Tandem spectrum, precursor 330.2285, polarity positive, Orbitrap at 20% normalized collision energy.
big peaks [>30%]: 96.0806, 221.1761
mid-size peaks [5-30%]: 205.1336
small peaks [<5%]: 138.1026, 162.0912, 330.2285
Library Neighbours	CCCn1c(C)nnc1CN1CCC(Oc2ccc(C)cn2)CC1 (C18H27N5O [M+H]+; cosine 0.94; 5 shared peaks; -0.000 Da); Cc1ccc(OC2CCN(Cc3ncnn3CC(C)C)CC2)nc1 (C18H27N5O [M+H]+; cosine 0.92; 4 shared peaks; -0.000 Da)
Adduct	[M+H]+
Formula	C18H27N5O
Smiles	Cc1cccnc1OC1CCN(Cc2nnc(C(C)C)n2C)CC1
